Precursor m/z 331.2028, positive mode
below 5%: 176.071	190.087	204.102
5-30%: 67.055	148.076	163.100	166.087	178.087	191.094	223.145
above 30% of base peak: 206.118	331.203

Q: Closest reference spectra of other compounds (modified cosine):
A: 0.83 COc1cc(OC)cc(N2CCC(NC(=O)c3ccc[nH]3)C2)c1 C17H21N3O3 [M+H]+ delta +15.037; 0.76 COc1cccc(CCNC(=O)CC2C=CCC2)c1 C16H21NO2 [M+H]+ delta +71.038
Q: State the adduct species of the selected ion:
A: [M+H]+
Q: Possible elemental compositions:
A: C12H26N8OS (+1.5 ppm), C9H27FN8O2S (-2.0 ppm), C13H28F2N2O5 (-3.3 ppm), C19H26N2O3 (+3.6 ppm), C14H27ClN6O (+6.2 ppm); 26 CHNOPSFCl formulas within 10 ppm
Q: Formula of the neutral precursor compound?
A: C19H26N2O3
Q: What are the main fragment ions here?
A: 223.145 C12H19N2O2+; 206.118 C12H16NO2+; 148.076 C9H10NO+
Q: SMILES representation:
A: COc1cc(OC)cc(N2CCC(NC(=O)CC3C=CCC3)C2)c1
Q: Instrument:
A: Bruker timsTOF Pro 2
Q: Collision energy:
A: stepped 20/40/60 eV
Q: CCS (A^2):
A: 185.3
